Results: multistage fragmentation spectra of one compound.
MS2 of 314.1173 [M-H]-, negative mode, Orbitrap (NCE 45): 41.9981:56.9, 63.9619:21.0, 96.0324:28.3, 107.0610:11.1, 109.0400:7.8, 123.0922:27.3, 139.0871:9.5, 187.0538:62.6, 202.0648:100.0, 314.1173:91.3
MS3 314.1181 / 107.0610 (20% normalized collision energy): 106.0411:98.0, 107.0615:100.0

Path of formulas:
C13H20N3O4S-, minus C7H13NO4S gives C6H7N2-
{"formula": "C13H21N3O4S", "smiles": "O=S(=O)(NC(=O)C1OCCC1C)c1cn(C)c(C(C)C)n1"}
